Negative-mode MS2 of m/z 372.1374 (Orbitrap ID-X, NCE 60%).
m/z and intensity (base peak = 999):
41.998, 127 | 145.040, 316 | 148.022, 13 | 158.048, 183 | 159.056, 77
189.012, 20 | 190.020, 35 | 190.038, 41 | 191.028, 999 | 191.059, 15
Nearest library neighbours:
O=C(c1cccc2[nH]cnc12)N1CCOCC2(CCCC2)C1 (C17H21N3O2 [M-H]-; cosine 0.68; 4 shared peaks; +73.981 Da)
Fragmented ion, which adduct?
[M-H]-
Possible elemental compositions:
C14H30Cl2N3O2P (-1.6 ppm), C19H23N3O3S (-3.6 ppm), C16H33Cl2NS2 (+4.1 ppm); 42 CHNOPSFCl formulas within 5 ppm
Provide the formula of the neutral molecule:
C19H23N3O3S
Which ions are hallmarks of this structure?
41.998 = cyanate
Proposed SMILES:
C(CC(=O)N1C2CCC1CC(O)C2)SCc1nc(=O)c2ccccc2[nH]1
